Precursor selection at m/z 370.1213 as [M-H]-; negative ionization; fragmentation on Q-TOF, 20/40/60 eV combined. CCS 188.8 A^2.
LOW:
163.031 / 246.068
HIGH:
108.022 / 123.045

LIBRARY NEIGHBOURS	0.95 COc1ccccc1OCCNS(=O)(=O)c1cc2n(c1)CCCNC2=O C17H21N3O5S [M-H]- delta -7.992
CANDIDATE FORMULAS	C11H20ClF2N7O3 (+0.4 ppm), C19H18FN3O4 (+1.2 ppm), C16H22FN3O4S (-7.9 ppm); 97 CHNOPSFCl formulas within 10 ppm
FORMULA	C19H18FN3O4
PRECURSOR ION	C19H17FN3O4-
SMILES	COc1ccccc1OCCNC(=O)Cn1cnc2cc(F)ccc2c1=O
